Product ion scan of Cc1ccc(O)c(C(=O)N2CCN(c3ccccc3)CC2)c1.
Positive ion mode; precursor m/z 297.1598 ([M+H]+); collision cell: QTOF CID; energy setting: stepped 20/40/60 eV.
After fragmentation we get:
mz_array: [77.0386, 79.0543, 107.0494, 118.0656, 120.0812, 135.0447, 161.1077, 163.1237, 297.1594]
intensity_array: [27, 8, 22, 5, 28, 100, 2, 89, 5]
annotation: ["C6H5+", "C6H7+", "C7H7O+", "C8H8N+", "C8H10N+", "C8H7O2+", "C10H13N2+", "C10H15N2+", "C18H21N2O2+"]
CCS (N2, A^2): 173.8
